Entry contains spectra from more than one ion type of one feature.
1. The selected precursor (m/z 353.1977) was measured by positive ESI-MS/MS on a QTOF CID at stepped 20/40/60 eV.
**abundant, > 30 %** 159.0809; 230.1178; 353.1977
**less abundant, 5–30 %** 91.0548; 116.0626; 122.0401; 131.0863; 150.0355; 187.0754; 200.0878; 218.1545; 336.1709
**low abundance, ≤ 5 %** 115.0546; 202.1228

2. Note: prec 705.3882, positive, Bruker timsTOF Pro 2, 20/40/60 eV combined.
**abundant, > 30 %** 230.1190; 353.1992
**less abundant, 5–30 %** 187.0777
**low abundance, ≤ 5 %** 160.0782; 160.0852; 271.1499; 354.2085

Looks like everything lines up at 352.1904 from 353.1977 as [M+H]+; 352.1905 from 705.3882 as [2M+H]+ neutral.
Q: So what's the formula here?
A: C20H24N4O2
Q: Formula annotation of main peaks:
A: from the [M+H]+ precursor, 230.1178 C14H16NO2+, 187.0754 C12H11O2+, 159.0809 C11H11O+, 131.0863 C10H11+, 116.0626 C9H8+
Q: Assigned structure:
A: Cc1ccc2c(CC(=O)N3CCNCC3c3cnn(C)c3)coc2c1C
